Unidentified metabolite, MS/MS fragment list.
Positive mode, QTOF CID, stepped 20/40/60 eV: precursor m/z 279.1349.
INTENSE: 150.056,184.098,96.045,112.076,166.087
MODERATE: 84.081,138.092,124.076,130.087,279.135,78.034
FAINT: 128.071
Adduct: [M+H]+
Formula: C14H18N2O4
Groups: carboxylic acid; amide; pyridine; piperidine
Smiles: O=C(O)C1CCCN(C(=O)CCn2ccccc2=O)C1
Name: 1-[3-(2-oxo-1,2-dihydropyridin-1-yl)propanoyl]piperidine-3-carboxylic acid
